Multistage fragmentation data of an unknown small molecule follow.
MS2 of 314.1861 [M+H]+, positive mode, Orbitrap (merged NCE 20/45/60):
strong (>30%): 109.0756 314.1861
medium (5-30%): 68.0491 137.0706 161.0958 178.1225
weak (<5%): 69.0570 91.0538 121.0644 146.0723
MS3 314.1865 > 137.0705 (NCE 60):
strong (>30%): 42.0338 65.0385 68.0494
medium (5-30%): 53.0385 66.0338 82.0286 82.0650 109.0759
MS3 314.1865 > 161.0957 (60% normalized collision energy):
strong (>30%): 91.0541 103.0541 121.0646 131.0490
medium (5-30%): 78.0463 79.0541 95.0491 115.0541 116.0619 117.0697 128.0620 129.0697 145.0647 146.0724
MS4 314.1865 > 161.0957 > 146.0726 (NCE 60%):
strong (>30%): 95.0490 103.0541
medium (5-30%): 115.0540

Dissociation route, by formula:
C18H24N3O2+ -(C11H15NO)-> C7H9N2O+
C18H24N3O2+ -(C7H11N3O)-> C11H13O+ -(CH3)-> C10H10O+
{"formula": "C18H23N3O2", "smiles": "COc1ccc(C2CCN(C(=O)Cc3c(C)n[nH]c3C)C2)cc1"}
